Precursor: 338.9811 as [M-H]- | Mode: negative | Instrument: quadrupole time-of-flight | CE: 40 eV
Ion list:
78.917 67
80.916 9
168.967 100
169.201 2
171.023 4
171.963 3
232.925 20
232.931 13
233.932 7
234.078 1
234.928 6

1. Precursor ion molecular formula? C13H12BrN2O2S-
2. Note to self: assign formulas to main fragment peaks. 171.023 C6H7N2O2S-, 168.967 C7H6Br-, 78.917 Br-
3. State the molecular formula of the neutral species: C13H13BrN2O2S
4. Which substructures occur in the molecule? sulfonamide; benzene ring; pyridine; aryl bromide
5. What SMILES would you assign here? Cc1cc(Br)ccc1S(=O)(=O)NCc1ccncc1
6. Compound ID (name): 4-bromo-2-methyl-N-[(pyridin-4-yl)methyl]benzene-1-sulfonamide
